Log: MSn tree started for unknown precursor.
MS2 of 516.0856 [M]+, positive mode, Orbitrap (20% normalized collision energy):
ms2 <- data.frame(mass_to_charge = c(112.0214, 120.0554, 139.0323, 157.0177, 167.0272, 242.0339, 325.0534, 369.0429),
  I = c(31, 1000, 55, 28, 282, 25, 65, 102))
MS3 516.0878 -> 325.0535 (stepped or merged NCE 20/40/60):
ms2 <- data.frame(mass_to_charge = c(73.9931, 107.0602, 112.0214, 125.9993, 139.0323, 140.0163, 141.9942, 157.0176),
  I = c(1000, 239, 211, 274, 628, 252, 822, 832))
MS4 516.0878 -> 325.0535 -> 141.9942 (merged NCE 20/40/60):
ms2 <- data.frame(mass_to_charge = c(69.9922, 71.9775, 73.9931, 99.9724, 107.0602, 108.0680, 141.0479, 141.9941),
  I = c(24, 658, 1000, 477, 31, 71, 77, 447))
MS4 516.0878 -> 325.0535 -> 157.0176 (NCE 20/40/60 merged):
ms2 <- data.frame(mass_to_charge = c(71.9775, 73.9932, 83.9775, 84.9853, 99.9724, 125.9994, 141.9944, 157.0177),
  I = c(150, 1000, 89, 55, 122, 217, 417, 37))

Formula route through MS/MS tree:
C19H18N9O5S2+ -(C8H5N3O3)-> C11H13N6O2S2+ -(C8H11N2OS)-> C3H2N4OS+
C19H18N9O5S2+ -(C8H5N3O3)-> C11H13N6O2S2+ -(C7H8N2OS)-> C4H5N4OS+
Proposed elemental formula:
C19H18N9O5S2+
What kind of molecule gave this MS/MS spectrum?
Beta lactams
Identity:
Cefozopran
Structure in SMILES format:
CON=C(C(=O)NC1C(=O)N2C(C(=O)O)=C(C[n+]3ccn4ncccc43)CSC12)c1nsc(N)n1
